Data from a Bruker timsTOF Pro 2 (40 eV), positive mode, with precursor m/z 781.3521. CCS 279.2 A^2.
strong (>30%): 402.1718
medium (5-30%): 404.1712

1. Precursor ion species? [2M+Na]+
2. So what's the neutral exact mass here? 379.1817
3. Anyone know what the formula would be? C20H29NO4S
4. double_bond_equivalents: 7
